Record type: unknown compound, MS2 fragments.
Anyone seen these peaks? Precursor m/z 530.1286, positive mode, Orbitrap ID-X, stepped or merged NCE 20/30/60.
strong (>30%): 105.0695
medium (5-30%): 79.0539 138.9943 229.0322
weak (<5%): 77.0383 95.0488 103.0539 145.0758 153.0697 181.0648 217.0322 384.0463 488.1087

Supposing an [M+H]+ ion, M works out to 530.1286 - 1.0073 = 529.1213 Da.
Mass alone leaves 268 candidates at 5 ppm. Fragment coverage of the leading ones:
C16H20ClF4N9O5 +0.2 ppm, 99%
C20H24ClN5O10 +0.3 ppm, 99%
C19H24N5O11P +0.6 ppm, 99%
C29H24ClN3O3S -2.6 ppm, 99%
C29H24ClN3O3S and C20H24ClN5O10 tie on the fragments. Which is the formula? C29H24ClN3O3S (-2.6 ppm, RDBE 19).
Given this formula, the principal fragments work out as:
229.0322 C13H9O2S+, loss of C16H16ClN3O
138.9943 C7H4ClO+, loss of C22H21N3O2S
105.0695 C8H9+, loss of C21H16ClN3O3S
103.0539 C8H7+, loss of C21H18ClN3O3S
79.0539 C6H7+, loss of C23H18ClN3O3S
The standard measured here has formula C29H24ClN3O3S and structure c1cc(CN(Cc2ccc(-c3ccccc3S(=O)(=O)NC#N)cc2)C(=O)c2ccccc2Cl)ccc1C.
